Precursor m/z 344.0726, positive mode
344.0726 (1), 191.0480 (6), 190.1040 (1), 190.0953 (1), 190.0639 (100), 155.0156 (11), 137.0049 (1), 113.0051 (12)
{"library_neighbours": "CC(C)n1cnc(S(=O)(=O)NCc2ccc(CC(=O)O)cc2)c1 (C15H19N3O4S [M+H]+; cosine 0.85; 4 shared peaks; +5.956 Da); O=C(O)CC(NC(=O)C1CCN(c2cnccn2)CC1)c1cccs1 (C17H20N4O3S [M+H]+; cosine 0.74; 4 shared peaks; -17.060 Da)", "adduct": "[M+H]+", "neutral_mass": "343.0660", "candidate_formulas": "C16H13F4NOS (-0.2 ppm), C15H16Cl2FN3O (-0.4 ppm), C13H17N3O4S2 (-2.1 ppm), C12H12F2N5O3P (+2.2 ppm), C15H18ClNO4S (+2.4 ppm); 48 CHNOPSFCl formulas within 5 ppm", "formula": "C13H17N3O4S2", "rdbe": "7", "smiles": "n1c(S(=O)(=O)NC(CC(=O)O)c2ccsc2)cn(CC)c1C", "instrument": "Orbitrap ID-X", "collision_energy": "NCE 20%"}
